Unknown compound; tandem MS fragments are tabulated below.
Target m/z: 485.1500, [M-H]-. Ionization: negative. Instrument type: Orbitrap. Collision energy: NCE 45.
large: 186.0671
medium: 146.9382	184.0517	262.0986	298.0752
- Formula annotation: C26H23ClN6O2
- Into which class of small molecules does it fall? Benzene and substituted derivatives / Anilides
- Identity: Wander
- Resolved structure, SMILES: O=C(Nc1ccc(C2=NCCN2)cc1)c1ccc(C(=O)Nc2ccc(C3=NCCN3)cc2)c(Cl)c1
